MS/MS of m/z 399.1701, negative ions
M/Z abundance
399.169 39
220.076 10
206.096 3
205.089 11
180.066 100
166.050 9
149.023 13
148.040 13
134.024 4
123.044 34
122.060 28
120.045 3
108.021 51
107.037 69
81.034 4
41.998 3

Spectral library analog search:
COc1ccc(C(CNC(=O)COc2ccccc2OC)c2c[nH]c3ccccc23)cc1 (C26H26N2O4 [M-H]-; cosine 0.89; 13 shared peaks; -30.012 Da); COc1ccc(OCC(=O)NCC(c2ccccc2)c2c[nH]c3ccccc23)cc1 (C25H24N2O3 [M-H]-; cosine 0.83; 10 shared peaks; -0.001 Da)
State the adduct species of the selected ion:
[M-H]-
Formulas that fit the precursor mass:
C11H29N8O4PS (+0.9 ppm), C23H23F3N2O (+2.8 ppm), C17H25F5N2O3 (-2.9 ppm), C25H24N2O3 (-3.3 ppm); 53 CHNOPSFCl formulas within 5 ppm
Anyone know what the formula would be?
C25H24N2O3
Do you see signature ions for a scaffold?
41.998 = cyanate
What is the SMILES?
C(Oc1ccccc1OC)C(=O)NCC(c1ccccc1)c1c[nH]c2ccccc12
Which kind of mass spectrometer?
Orbitrap ID-X
Collision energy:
merged NCE 20/30/60
